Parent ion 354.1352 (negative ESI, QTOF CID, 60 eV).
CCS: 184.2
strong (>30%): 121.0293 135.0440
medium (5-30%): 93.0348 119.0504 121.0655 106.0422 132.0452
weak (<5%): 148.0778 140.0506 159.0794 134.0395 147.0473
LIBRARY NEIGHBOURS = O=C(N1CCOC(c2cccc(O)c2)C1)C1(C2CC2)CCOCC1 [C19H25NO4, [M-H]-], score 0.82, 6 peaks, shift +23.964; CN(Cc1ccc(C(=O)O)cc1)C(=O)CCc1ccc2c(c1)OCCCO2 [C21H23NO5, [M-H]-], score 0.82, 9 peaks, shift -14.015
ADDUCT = [M-H]-
FORMULA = C20H21NO5
SMILES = O=C(CCc1ccc2c(c1)OCCCO2)NCc1cccc(C(=O)O)c1
NAME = 3-{[3-(3,4-dihydro-2H-1,5-benzodioxepin-7-yl)propanamido]methyl}benzoic acid
